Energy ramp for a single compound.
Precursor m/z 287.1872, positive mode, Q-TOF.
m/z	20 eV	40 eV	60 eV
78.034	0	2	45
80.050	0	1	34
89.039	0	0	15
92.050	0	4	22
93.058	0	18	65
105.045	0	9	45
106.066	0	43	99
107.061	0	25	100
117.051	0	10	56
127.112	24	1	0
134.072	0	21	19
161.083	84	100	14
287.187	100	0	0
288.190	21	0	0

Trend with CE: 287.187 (C16H23N4O+) dominant early, 107.061 (C6H7N2+) dominant late.
ADDUCT	[M+H]+
FRAGMENTS	161.083 C8H9N4+; 134.072 C7H8N3+; 127.112 C8H15O+; 107.061 C6H7N2+; 106.066 C7H8N+; 105.045 C6H5N2+; 93.058 C6H7N+; 80.050 C5H6N+
FORMULA	C16H22N4O
SMILES	CC(CC1CCOCC1)Nc1c[nH]nc1-c1ccccn1
